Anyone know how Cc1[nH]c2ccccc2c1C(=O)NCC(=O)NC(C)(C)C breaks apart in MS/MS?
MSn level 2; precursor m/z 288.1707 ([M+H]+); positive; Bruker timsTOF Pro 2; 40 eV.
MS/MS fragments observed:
158.061 ... 100, 130.066 ... 10, 103.054 ... 2
